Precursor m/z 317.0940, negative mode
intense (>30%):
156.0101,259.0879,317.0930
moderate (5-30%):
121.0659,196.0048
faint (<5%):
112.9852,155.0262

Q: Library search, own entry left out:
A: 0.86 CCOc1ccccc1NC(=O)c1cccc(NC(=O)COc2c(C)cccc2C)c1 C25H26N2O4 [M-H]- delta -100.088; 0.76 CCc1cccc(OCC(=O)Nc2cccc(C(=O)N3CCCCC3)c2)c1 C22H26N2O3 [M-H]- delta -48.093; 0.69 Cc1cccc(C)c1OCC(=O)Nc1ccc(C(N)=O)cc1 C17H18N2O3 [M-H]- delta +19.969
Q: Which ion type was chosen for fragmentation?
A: [M-H]-
Q: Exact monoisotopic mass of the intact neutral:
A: 318.1016
Q: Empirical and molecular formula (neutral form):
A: C16H15FN2O4
Q: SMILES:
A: O(CC(=O)Nc1ccc(F)c([N+](=O)[O-])c1)c1ccc(CC)cc1
Q: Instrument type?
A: Orbitrap ID-X
Q: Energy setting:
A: NCE 20%
